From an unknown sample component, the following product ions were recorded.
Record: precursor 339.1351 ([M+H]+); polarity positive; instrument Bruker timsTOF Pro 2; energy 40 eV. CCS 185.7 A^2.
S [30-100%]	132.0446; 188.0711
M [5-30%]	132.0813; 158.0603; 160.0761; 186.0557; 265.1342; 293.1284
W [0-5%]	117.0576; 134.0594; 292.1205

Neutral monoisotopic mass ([M+H]+): 339.1351 - 1.0073 = 338.1278 Da
Accurate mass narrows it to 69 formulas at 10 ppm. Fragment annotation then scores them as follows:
C16H19FN2O5 +0.1 ppm, 100%
C12H18N8O2S +1.4 ppm, 100%
C19H18N2O4 +3.4 ppm, 100%
C9H17ClF2N10 -4.7 ppm, 97%
Rather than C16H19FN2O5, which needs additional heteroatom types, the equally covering C19H18N2O4 is selected (+3.4 ppm, RDBE 12).
Working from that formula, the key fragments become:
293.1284 C18H17N2O2+, loss of formic acid (or H2O + CO) (CH2O2)
265.1342 C17H17N2O+, loss of C2H2O3
188.0711 C11H10NO2+, loss of C8H9NO2
186.0557 C11H8NO2+, loss of C8H11NO2
160.0761 C10H10NO+, loss of C9H9NO3
132.0813 C9H10N+, loss of C10H9NO4
132.0446 C8H6NO+, loss of C11H13NO3
Annotated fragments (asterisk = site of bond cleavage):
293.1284 *Cc1cccc(NC(=O)c2ccc3c(c2)CCC(=O)N3C)c1
188.0711 *C(=O)c1ccc2c(c1)CCC(=O)N2C
186.0557 *C(=O)c1ccc2c(c1)CCC(=O)N2C
160.0761 *c1ccc2c(c1)CCC(=O)N2C
Confirmed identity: 2-[3-(1-methyl-2-oxo-1,2,3,4-tetrahydroquinoline-6-amido)phenyl]acetic acid, C19H18N2O4, CN1C(=O)CCc2cc(C(=O)Nc3cccc(CC(=O)O)c3)ccc21
